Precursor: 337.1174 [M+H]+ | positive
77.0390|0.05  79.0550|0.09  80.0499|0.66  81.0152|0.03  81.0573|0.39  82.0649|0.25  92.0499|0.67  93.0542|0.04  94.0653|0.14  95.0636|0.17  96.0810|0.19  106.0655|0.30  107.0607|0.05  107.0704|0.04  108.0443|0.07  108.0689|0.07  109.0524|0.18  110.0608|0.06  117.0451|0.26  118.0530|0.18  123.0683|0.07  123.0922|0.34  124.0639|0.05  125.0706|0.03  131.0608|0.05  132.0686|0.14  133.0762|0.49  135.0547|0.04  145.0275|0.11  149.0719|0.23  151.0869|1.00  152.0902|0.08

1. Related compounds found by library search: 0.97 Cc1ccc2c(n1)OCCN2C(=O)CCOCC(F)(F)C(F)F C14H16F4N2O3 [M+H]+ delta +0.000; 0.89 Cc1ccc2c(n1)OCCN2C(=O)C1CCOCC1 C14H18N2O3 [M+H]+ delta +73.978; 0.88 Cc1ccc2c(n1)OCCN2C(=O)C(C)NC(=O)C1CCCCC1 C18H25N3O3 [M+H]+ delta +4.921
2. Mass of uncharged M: 336.1097
3. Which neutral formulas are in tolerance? C14H16F4N2O3 (+1.2 ppm), C20H12N6 (-6.6 ppm), C12H24ClF2O4P (+9.7 ppm); 81 CHNOPSFCl formulas within 10 ppm
4. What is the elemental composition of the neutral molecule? C14H16F4N2O3
5. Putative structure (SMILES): Cc1cnc2c(c1)N(C(=O)CCOCC(F)(F)C(F)F)CCO2
6. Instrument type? Bruker timsTOF Pro 2
7. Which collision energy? 60 eV
8. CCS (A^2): 168.3
